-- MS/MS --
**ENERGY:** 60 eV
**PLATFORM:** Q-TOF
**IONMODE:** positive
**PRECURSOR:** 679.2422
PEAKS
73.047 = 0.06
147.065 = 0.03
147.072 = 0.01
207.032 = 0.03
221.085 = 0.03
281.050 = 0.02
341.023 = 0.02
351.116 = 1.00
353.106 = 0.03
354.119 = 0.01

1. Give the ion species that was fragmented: [2M+Na]+
2. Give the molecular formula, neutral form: C15H21FN2O3S
3. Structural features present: amide; sulfone; tertiary amine; benzene ring; aryl fluoride
4. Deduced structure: C1CN(CC(=O)N(C)Cc2ccc(F)cc2)CCS(=O)(=O)C1
